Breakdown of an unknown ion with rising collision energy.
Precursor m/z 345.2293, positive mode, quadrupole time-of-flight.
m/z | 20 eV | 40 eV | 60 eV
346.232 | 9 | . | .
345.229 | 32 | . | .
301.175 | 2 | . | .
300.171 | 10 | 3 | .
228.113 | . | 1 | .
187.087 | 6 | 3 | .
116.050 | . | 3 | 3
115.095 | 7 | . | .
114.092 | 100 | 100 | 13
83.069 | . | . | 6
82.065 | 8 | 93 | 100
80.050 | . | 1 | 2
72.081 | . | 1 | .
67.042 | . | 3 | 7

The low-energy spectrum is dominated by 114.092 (C6H12NO+), the high-energy spectrum by 82.065 (C5H8N+).
What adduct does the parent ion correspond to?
[M+H]+
Which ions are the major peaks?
114.092 C6H12NO+, 82.065 C5H8N+
Best-fit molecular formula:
C19H28N4O2
Canonical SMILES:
c1ccc(C#N)cc1CN(CCN(C)C)C(=O)C1CC(OC)CN1C
